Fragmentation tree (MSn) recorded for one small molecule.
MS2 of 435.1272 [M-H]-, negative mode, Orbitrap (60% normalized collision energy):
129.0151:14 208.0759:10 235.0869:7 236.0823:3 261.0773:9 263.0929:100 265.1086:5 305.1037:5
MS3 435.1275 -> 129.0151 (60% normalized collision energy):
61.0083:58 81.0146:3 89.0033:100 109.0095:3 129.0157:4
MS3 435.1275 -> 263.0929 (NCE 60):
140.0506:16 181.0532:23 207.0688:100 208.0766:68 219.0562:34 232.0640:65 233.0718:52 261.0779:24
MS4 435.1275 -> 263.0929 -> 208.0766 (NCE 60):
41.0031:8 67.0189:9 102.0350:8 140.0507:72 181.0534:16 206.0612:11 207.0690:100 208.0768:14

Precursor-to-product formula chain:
C23H17F2N4O3- -(C8H6F2O2)-> C15H11N4O-
Question: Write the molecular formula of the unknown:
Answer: C23H18F2N4O3
Question: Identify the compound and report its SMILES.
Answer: Fc1ccc(OCC(=O)N2CCc3c(nc4cc(-c5ccccc5)[nH]n4c3=O)C2)cc1F
